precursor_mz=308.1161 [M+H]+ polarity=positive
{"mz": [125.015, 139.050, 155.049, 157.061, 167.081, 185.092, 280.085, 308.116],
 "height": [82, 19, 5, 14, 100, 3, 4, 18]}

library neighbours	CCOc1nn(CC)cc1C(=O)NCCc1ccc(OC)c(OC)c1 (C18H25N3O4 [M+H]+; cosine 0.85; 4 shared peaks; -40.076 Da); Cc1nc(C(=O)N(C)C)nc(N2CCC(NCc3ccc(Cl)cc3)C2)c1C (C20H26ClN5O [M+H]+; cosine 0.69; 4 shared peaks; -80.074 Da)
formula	C15H18ClN3O2
fragments	280.085 C13H15ClN3O2+; 167.081 C8H11N2O2+; 139.050 C6H7N2O2+; 125.015 C7H6Cl+
smiles	c1cc(CNC(=O)c2cn(CC)nc2OCC)ccc1Cl
instrument	Orbitrap ID-X
collision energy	NCE 30
